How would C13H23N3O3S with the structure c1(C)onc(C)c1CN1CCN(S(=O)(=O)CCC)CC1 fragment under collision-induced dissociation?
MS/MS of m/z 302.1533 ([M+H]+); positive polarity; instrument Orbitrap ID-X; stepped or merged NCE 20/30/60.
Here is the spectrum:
43.0180(6)
68.0495(86)
83.0602(3)
110.0598(100)
191.0850(4)
193.1007(17)
302.1534(7)
